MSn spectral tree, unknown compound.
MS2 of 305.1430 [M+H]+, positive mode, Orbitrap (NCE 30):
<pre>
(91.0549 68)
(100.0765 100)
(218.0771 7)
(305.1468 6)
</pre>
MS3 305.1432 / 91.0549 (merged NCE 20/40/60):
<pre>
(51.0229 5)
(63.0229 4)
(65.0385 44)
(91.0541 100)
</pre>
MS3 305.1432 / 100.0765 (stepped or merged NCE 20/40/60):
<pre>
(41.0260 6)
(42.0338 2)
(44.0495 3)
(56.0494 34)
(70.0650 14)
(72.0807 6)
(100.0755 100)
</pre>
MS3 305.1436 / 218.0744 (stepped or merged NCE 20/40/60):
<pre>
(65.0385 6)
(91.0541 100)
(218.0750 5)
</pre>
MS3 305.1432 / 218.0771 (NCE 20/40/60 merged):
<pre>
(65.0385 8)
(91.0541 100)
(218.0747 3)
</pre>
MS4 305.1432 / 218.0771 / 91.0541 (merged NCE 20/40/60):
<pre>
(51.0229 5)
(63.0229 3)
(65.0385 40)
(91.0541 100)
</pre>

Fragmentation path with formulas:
C15H21N4OS+, minus C8H14N4OS gives C7H7+
C15H21N4OS+, minus C10H11N3S gives C5H10NO+
C15H21N4OS+, minus C4H9NO gives C11H12N3S+
formula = C15H20N4OS
smiles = c1(SCc2ccccc2)nnc(CN2CCOCC2)n1C
